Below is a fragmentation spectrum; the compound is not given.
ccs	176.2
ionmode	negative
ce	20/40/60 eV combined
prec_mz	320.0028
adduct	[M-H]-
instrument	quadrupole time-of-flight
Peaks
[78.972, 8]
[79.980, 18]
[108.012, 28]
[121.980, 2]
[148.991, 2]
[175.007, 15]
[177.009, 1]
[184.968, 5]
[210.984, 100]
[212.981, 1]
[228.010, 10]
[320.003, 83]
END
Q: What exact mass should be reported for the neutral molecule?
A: 321.0106
Q: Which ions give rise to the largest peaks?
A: 228.010 C9H8Cl2N3-, 210.984 C9H5Cl2N2-, 184.968 C7H3Cl2N2-, 175.007 C9H4ClN2-, 108.012 C2H6NO2S-, 79.980 H2NO2S-
Q: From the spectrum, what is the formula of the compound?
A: C11H13Cl2N3O2S
Q: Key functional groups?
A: sulfonamide, benzene ring, imidazole, aryl chloride
Q: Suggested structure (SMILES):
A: CCS(=O)(=O)NC(C)c1nc2cc(Cl)c(Cl)cc2[nH]1
